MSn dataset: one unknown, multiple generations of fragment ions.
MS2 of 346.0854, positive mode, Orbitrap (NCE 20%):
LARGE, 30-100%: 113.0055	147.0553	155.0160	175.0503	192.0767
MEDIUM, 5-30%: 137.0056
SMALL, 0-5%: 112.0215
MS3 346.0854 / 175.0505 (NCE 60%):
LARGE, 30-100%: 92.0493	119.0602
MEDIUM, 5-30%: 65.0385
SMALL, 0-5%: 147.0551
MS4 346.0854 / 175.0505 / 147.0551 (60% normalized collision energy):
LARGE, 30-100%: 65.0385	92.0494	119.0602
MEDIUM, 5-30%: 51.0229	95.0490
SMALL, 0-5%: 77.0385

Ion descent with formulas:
C16H16N3O4S+, minus C7H9NO2S gives C9H7N2O2+, minus CO gives C8H7N2O+
adduct	[M+H]+
formula	C16H15N3O4S
smiles	O=C(O)CC(NC(=O)Cn1c(=O)[nH]c2ccccc21)c1cccs1
